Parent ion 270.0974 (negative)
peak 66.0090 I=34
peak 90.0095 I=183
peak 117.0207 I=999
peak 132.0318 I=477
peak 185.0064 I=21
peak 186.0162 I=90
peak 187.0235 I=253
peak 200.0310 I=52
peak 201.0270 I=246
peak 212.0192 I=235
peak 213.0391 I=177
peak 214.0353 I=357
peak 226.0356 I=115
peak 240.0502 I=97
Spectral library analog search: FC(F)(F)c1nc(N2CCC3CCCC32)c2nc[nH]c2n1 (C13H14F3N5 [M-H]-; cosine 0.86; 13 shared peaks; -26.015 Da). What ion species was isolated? [M-H]-. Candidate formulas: C11H12F3N5 (+0.7 ppm), C13H18FNO2S (+1.7 ppm), C10H17ClF3N3 (-6.0 ppm), C8H21N3O3S2 (+8.3 ppm), C13H15F2NO3 (+9.9 ppm); 19 CHNOPSFCl formulas within 10 ppm. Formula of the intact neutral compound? C11H12F3N5. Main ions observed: 214.0353 C7H3F3N5-, 212.0192 C7HF3N5-, 187.0235 C6H2F3N4-, 132.0318 C5H2N5-, 117.0207 C5HN4-. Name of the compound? 6-(piperidin-1-yl)-2-(trifluoromethyl)-9H-purine. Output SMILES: FC(F)(F)c1nc(N2CCCCC2)c2[nH]cnc2n1. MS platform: Bruker timsTOF Pro 2. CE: 60 eV. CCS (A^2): 154.9.
